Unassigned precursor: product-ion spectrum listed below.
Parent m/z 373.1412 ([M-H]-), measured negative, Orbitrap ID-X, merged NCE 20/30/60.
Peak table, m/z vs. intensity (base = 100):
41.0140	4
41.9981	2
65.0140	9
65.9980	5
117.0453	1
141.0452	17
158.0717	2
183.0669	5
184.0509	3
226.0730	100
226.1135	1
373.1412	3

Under [M-H]-, neutral M equals 373.1412 + 1.0073 = 374.1485 Da.
Only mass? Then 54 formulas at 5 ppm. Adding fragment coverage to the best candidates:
C15H19ClN10 +0.6 ppm, 95%
C20H18N6O2 -1.7 ppm, 99%
C11H20FN10O2P -2.0 ppm, 99%
Fragment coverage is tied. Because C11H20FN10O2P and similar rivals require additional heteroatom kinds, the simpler C20H18N6O2 is chosen (-1.7 ppm; RDBE 15).
Annotated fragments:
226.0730 C11H8N5O-, loss of C9H9NO
183.0669 C10H7N4-, loss of C10H10N2O2
65.9980 C3NO-, loss of C17H17N5O
65.0140 C3HN2-, loss of C17H16N4O2
Fragment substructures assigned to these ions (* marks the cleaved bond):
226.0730 *Nc1nc2c(cnn2-c2ccccc2)c(=O)[nH]1
Record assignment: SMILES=NC(=O)CC(Nc1nc2c(cnn2-c2ccccc2)c(=O)[nH]1)c1ccccc1; formula=C20H18N6O2
